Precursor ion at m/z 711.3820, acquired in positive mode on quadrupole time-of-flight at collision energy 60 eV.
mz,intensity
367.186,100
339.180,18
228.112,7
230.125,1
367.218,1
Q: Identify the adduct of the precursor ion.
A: [2M+Na]+
Q: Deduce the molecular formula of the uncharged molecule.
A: C17H24N6O2
Q: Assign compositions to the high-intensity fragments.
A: 367.186 C17H24N6NaO2+, 228.112 C11H15N3NaO+
Q: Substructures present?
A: amide, pyrrolidine
Q: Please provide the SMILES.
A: CCc1nnc(C23CCCC2CN(C(=O)c2c(C)nnn2CC)C3)o1
